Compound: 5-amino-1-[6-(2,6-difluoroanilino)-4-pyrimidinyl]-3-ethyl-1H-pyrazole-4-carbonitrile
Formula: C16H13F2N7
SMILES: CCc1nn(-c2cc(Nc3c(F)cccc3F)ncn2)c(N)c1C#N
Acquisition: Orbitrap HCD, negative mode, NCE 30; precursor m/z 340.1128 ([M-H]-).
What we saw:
65.0146 = 0.279
90.0100 = 0.111 "C4N3-"
91.0305 = 0.029 "C5H3N2-"
118.0415 = 0.072 "C6H4N3-"
120.0573 = 0.036 "C6H6N3-"
135.0681 = 0.078 "C6H7N4-"
145.0524 = 1.000
174.0477 = 0.172
184.0320 = 0.437 "C10H3FN3-"
201.0587 = 0.346
238.0540 = 0.326
264.0569 = 0.035 "C13H5FN6-"
266.0855 = 0.034
293.0962 = 0.413 "C15H10FN6-"
320.1071 = 0.644 "C16H11FN7-"
340.1133 = 0.186 "C16H12F2N7-"
